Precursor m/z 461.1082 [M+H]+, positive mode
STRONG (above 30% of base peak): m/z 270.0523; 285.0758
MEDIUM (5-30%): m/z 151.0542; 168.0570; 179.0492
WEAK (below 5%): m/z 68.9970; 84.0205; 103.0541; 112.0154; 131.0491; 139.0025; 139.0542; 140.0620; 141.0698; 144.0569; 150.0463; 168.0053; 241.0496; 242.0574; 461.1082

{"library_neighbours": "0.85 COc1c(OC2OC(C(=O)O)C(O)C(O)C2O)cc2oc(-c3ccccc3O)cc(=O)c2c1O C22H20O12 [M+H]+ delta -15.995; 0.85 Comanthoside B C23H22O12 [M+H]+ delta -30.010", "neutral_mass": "460.1006", "formula": "C22H20O11", "neutral_losses": "C6H8O6 (an anhydro-hexuronic acid) to 285.0758", "np_class": "Shikimates and Phenylpropanoids; Flavonoids; Flavones", "smiles": "COc1c(OC2OC(C(=O)O)C(O)C(O)C2O)cc(O)c2c(=O)cc(-c3ccccc3)oc12", "name": "Wogonoside", "main_family": "Lamiaceae", "instrument": "Orbitrap ID-X, MSn scans merged into one pseudo-MS2", "collision_energy": "merged NCE 15/20/40/60"}
